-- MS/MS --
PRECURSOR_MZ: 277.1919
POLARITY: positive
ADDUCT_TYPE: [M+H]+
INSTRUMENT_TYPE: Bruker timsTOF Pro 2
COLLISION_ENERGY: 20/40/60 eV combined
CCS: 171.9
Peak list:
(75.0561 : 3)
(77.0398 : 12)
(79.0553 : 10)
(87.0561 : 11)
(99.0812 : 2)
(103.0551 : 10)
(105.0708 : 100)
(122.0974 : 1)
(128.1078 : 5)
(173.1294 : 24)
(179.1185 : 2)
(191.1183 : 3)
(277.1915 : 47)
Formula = C16H24N2O2
Smiles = CC(NC(=O)CNC(C)C1CCOC1)c1ccccc1
Name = 2-{[1-(oxolan-3-yl)ethyl]amino}-N-(1-phenylethyl)acetamide
